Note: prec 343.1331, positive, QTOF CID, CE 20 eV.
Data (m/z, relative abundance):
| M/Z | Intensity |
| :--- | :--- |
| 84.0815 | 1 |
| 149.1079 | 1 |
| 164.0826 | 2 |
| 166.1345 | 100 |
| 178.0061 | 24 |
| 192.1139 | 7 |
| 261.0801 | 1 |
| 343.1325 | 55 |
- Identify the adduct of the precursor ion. [M+H]+
- Predicted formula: C18H19ClN4O
- Structure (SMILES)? c12ccccc1[nH]c(C(=O)N1CCC(c3cnn(C)c3)CC1)c2Cl
